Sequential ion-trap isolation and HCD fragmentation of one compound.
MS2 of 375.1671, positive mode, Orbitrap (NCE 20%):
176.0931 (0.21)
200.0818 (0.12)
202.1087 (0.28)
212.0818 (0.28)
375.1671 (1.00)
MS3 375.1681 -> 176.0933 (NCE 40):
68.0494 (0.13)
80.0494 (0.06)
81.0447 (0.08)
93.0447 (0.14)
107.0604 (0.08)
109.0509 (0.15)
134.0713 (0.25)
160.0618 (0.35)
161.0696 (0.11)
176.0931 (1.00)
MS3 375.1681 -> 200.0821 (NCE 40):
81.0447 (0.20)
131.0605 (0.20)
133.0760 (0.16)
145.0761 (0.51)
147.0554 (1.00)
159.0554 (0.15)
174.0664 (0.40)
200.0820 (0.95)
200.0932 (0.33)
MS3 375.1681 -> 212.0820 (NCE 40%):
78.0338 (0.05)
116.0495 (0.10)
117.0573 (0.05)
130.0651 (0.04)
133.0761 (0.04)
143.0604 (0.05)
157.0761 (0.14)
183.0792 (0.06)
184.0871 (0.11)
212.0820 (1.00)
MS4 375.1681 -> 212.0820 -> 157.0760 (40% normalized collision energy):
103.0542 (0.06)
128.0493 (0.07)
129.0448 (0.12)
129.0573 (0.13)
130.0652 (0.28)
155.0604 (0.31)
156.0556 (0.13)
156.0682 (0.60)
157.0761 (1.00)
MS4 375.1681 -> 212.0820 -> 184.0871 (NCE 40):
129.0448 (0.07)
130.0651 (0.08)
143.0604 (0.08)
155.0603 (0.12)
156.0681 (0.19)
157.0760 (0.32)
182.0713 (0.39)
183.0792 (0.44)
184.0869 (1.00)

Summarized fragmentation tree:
C19H19N8O+ -(C11H9N3O)-> C8H10N5+
C19H19N8O+ -(C8H9N5)-> C11H10N3O+
C19H19N8O+ -(C7H9N5)-> C12H10N3O+ -(C2HNO)-> C10H9N2+
C19H19N8O+ -(C7H9N5)-> C12H10N3O+ -(CO)-> C11H10N3+
What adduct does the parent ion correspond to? [M+H]+
Predicted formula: C19H18N8O
Can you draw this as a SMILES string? Cc1nc2ncnn2c(N2CC(n3nc(-c4ccncc4)ccc3=O)C2)c1C
